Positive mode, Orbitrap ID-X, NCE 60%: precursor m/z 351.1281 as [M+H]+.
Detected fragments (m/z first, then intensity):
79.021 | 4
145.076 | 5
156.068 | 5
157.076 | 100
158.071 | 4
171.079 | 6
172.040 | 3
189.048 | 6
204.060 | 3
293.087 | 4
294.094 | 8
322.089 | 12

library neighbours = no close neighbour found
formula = C19H18N4OS
class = Organoheterocyclic compounds > Imidazopyridines
smiles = CCOc1ccc(Nc2nc(-c3c(C)nc4ccccn34)cs2)cc1
